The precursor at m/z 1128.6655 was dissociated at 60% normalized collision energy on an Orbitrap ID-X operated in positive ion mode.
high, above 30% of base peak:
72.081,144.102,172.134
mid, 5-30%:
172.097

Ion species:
[M+NH4]+
Monoisotopic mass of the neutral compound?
1110.6312
Formula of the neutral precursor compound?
C54H90N6O18
Product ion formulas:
72.081 C4H10N+
Which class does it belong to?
Peptidomimetics / Depsipeptides
Compound:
valinomycin
Which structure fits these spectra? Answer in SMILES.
CC1OC(=O)C(C(C)C)NC(=O)C(C(C)C)OC(=O)C(C(C)C)NC(=O)C(C)OC(=O)C(C(C)C)NC(=O)C(C(C)C)OC(=O)C(C(C)C)NC(=O)C(C)OC(=O)C(C(C)C)NC(=O)C(C(C)C)OC(=O)C(C(C)C)NC1=O
What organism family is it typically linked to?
Streptomycetaceae
